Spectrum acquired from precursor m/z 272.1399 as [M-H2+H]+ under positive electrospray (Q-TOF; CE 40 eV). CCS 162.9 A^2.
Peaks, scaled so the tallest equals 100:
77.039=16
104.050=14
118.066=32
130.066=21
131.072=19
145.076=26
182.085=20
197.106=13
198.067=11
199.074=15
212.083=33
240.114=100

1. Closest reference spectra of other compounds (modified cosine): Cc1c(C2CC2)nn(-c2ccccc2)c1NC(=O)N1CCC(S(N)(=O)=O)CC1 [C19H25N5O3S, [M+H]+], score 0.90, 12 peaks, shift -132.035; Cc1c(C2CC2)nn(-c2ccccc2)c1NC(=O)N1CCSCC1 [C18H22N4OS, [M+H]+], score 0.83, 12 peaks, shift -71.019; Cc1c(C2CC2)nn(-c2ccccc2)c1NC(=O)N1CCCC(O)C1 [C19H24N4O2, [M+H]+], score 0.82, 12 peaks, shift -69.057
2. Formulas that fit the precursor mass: C7H21ClFN7O (+0.9 ppm), C15H19N3O2 (+2.0 ppm), C13H24NO3P (-4.1 ppm); 12 CHNOPSFCl formulas within 10 ppm
3. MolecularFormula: C15H19N3O2
4. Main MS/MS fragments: 240.114 C14H14N3O+, 212.083 C12H10N3O+, 182.085 C12H10N2+, 131.072 C9H9N+, 130.066 C9H8N+, 118.066 C8H8N+, 104.050 C7H6N+, 77.039 C6H5+
5. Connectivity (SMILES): C(c1ccc(C(=O)O)cc1)N(CC)Cc1cnn(C)c1
6. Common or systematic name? 4-({ethyl[(1-methyl-1H-pyrazol-4-yl)methyl]amino}methyl)benzoic acid
